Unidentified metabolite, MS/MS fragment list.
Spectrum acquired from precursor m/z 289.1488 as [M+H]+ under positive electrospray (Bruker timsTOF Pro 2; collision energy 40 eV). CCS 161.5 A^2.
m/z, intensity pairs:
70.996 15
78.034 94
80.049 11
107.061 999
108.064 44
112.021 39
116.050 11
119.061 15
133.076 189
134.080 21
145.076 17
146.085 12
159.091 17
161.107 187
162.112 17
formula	C15H20N4S
smiles	Cc1nc(CNC2CCN(c3ccccn3)CC2)cs1
